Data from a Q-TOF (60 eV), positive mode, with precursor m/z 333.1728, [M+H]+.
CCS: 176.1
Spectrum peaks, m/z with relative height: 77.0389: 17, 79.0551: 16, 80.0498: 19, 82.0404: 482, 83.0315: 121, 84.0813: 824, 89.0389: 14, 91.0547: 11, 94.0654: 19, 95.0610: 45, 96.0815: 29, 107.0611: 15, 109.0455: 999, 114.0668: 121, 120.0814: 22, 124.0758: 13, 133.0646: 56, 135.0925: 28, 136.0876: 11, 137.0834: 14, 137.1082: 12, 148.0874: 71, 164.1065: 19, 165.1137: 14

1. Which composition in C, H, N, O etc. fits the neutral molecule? C17H21FN4O2
2. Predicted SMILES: C1(c2nc(COC)n[nH]2)CCCCN1C(=O)Cc1ccccc1F
